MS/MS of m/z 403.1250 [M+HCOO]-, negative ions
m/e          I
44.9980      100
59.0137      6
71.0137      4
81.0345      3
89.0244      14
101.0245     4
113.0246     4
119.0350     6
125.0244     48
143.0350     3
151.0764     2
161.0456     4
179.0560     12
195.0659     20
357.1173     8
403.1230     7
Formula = C16H22O9
Diagnostic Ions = 113.0246 = hexuronic-acid or hexose ring fragment; 59.0137 = acetate or sugar cross-ring ion
Rdbe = 6
Class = Organooxygen compounds / Carbohydrates and carbohydrate conjugates
Np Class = Terpenoids; Monoterpenoids
Smiles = C=CC1C(OC2OC(CO)C(O)C(O)C2O)OC=C2C(=O)OCCC21
Name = Sweroside
Instrument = Orbitrap ID-X
Collision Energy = 20% (normalized)
